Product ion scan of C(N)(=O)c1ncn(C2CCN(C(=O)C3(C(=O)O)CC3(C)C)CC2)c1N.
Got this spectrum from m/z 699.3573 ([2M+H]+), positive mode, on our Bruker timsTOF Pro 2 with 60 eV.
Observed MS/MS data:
m/z & Intensity [%] & annotation \\
84.082 & 4 & C5H10N+ \\
97.065 & 11 & C6H9O+ \\
110.035 & 3 & C4H4N3O+ \\
180.139 & 19 & C11H18NO+ \\
193.109 & 23 & C9H13N4O+ \\
206.093 & 3 & C10H12N3O2+ \\
206.118 & 6 & C12H16NO2+ \\
210.136 & 3 & C9H16N5O+ \\
289.167 & 100 & C15H21N4O2+ \\
350.182 & 5 & C16H24N5O4+ \\
CCS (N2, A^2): 252.6
